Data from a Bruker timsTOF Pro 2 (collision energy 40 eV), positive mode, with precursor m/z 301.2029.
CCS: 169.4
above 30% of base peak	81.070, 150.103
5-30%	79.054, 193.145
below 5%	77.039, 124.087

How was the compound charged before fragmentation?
[M+H]+
What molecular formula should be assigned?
C17H24N4O
Annotation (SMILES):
c1(C)cc(C)nc(N2CCN(C(=O)C3(C)C=CCC3)CC2)n1
Best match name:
4,6-dimethyl-2-[4-(1-methylcyclopent-2-ene-1-carbonyl)piperazin-1-yl]pyrimidine
